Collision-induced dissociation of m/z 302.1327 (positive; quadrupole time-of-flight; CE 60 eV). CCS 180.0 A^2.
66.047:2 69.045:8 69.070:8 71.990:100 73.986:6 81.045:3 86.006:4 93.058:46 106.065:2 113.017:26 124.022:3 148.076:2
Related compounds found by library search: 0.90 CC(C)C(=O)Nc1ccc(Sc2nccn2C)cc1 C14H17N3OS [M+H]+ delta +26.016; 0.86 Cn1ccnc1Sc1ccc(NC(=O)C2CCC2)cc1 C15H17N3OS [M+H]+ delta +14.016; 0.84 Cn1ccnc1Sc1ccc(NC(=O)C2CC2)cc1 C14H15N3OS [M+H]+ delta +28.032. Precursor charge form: [M+H]+. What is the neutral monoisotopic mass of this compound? 301.1249. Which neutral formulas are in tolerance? C16H19N3OS (+1.8 ppm), C13H20FN3O2S (-2.0 ppm), C8H18ClF2N7O (+8.2 ppm), C7H18F2N7O2P (+8.8 ppm); 33 CHNOPSFCl formulas within 10 ppm. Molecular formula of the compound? C16H19N3OS. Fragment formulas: 124.022 C6H6NS+; 113.017 C4H5N2S+; 93.058 C6H7N+; 69.070 C5H9+; 69.045 C3H5N2+. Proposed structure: Cn1ccnc1Sc1ccc(NC(=O)C2CCCC2)cc1.
